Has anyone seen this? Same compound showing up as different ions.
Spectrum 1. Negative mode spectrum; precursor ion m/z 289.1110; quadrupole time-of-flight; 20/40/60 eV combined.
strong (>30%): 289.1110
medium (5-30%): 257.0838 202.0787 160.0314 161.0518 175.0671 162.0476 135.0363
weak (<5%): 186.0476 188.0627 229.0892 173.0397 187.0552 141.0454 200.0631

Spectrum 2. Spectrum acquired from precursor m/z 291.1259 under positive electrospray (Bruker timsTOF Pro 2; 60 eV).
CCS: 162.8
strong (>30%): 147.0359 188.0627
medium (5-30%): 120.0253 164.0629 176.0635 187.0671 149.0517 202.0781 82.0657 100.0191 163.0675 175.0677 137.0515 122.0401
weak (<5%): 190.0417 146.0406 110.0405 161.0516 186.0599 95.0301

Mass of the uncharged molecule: 290.1183 from 289.1110 as [M-H]-; 290.1186 from 291.1259 as [M+H]+.
Formula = C14H15FN4O2
Fragments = from the [M-H]- precursor, 257.0838 C13H10FN4O-, 202.0787 C11H9FN3-, 175.0671 C10H8FN2-, 161.0518 C9H6FN2-, 160.0314 C8H3FN3-
Smiles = COC(=O)N1CCC(Nc2ncnc3ccc(F)cc23)C1
